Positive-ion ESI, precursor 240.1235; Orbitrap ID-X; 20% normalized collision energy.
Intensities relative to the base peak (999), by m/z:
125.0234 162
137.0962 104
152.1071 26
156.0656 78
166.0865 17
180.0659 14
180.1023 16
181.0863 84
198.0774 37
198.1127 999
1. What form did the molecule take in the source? [M+H]+
2. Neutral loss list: C2H2O (ketene) to 198.1127
3. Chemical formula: C12H17NO4
4. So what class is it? Pyranones and derivatives
5. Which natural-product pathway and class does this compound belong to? Polyketides > Cyclic polyketides
6. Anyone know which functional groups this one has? amide; methoxy
7. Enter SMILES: COc1cc(C(NC(C)=O)C(C)C)oc(=O)c1
8. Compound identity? Campyrone C
